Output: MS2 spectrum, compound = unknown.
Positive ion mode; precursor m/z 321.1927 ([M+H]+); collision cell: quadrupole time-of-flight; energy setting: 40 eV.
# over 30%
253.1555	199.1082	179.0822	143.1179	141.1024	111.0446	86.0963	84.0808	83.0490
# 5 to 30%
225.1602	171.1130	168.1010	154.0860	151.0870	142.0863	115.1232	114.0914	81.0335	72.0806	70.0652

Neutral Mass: 320.1848
Fragments: 253.1555 C13H21N2O3+, 199.1082 C9H15N2O3+, 179.0822 C9H11N2O2+, 143.1179 C7H15N2O+, 141.1024 C7H13N2O+, 111.0446 C6H7O2+, 84.0808 C5H10N+, 83.0490 C5H7O+
Formula: C16H24N4O3
Groups: amide; lactam; imidazole
Smiles: CCN1CCCN(C(=O)C2OCCC2Cn2ccnc2)CC1=O
